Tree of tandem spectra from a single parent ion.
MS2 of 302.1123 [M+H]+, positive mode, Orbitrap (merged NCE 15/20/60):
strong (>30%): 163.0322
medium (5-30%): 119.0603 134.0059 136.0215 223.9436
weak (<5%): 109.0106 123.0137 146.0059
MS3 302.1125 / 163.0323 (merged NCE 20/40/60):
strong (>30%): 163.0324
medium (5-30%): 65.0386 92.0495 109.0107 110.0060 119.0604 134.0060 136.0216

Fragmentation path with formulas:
C16H17FN3S+, minus C8H10FN gives C8H7N2S+
1. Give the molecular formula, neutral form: C16H16FN3S
2. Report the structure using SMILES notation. Fc1ccc(CCNCc2cn[nH]c2-c2cccs2)cc1
